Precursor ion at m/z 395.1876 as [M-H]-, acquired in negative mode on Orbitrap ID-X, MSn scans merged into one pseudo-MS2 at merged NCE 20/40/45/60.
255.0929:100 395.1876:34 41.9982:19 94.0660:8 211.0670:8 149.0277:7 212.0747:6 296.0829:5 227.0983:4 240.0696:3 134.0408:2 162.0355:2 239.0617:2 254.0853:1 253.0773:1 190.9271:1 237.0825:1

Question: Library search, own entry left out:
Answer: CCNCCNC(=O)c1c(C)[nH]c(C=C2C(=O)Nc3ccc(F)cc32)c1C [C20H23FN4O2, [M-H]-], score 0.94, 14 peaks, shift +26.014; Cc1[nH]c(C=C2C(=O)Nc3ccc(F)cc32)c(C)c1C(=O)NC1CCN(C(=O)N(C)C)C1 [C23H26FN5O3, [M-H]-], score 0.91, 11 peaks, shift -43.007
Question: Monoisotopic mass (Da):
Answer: 396.1962
Question: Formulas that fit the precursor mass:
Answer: C20H24F4N4 (+2.9 ppm), C22H25FN4O2 (-3.2 ppm), C16H33ClN4O3S (-3.3 ppm), C22H30F2O2S (+3.6 ppm); 42 CHNOPSFCl formulas within 5 ppm
Question: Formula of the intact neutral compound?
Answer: C22H25FN4O2
Question: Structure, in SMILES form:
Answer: Cc1[nH]c(C=C2C(=O)Nc3ccc(F)cc32)c(C)c1C(=O)NCCN1CCCC1
Question: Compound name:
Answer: Toceranib
